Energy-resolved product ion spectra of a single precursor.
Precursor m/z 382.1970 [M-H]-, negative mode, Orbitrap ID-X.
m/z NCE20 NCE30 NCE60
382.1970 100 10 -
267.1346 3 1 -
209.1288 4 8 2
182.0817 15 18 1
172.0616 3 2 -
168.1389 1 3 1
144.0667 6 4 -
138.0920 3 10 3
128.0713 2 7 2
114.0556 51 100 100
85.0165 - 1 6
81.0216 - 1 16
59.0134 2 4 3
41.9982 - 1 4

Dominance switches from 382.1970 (C18H28N3O6-) to 114.0556 (C5H8NO2-) across the collision energy range.
Q: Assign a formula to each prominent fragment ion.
182.0817 C9H12NO3-; 138.0920 C8H12NO-; 114.0556 C5H8NO2-; 81.0216 C4H3NO-
Deduce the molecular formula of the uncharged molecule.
C18H29N3O6
Identify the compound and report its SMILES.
CCCNC(=O)C1OC1C(=O)NC(C(=O)N1CCCC1C(=O)O)C(C)CC
